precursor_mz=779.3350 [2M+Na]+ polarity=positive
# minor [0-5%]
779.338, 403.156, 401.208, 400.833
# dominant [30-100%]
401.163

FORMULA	C18H26N4O3S
INSTRUMENT	Bruker timsTOF Pro 2
COLLISION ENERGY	20 eV
CCS	272.5
